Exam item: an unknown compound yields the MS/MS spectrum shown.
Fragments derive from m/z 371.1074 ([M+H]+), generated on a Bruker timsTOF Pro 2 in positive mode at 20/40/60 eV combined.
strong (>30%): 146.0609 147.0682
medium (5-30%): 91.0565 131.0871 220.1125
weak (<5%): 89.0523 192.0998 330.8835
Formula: C19H18N2O4S
Smiles: CC(=O)N1CCc2ccc(S(=O)(=O)Nc3ccc4occ(C)c4c3)cc21
